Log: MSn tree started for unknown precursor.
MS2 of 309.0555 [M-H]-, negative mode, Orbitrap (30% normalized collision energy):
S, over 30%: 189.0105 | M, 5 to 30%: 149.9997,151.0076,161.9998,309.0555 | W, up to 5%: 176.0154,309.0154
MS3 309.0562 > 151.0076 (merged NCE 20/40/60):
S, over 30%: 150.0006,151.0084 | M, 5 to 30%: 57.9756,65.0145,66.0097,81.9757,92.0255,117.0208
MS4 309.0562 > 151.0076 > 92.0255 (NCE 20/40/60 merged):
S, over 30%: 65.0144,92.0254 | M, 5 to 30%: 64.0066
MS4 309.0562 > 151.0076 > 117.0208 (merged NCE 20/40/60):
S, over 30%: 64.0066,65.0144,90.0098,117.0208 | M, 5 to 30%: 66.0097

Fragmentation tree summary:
C14H9N6OS- -(C9H6N2O)-> C5H3N4S- -(CHNS)-> C4H2N3-
C14H9N6OS- -(C9H6N2O)-> C5H3N4S- -(H2S)-> C5HN4-
Write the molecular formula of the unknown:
C14H10N6OS
Annotation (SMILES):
c1ccc(-c2nnc(CSc3ncnc4nc[nH]c34)o2)cc1
